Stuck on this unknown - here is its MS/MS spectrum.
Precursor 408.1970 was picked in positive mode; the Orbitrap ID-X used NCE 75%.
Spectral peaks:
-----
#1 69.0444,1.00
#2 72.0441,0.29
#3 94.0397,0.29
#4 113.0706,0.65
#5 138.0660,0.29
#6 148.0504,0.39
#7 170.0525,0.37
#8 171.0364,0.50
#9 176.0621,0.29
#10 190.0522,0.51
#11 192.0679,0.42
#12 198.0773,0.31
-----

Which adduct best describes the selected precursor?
[M+H]+
Formula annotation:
C18H23F2N7O2
Does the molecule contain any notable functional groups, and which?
pyridine, morpholine
Best-matching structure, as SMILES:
CC1COCCN1c1nc(-c2cnc(N)cc2C(F)F)nc(N2CCOCC2)n1
